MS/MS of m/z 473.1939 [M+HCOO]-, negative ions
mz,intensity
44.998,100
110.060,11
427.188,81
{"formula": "C24H24N6O2", "fragments": "427.188 C24H23N6O2-; 110.060 C6H8NO-", "smiles": "Cc1ccc(CNC(=O)CCc2nnc3c4cc(-c5ccc(C)c(C)c5)nn4ccn23)o1", "instrument": "Orbitrap ID-X", "collision_energy": "NCE 20"}
